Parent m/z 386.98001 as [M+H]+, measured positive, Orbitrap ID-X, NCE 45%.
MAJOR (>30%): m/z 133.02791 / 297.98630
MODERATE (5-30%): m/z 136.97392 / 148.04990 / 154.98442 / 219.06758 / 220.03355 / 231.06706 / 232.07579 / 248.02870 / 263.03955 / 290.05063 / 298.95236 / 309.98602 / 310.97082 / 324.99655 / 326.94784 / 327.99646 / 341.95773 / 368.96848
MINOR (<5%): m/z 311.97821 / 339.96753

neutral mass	385.9725
precursor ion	C17H12BrN2O2S+
fragments	341.95773 C16H9BrNOS+, 263.03955 C16H9NOS+, 133.02791 C8H5O2+
formula	C17H11BrN2O2S
rdbe	13
class	Organoheterocyclic compounds > Benzofurans > Benzofuranones
groups	lactone; aniline nitrogen; benzene ring; thiazole; aryl bromide
smiles	O=C1OC(Nc2nc(-c3cccc(Br)c3)cs2)c2ccccc21
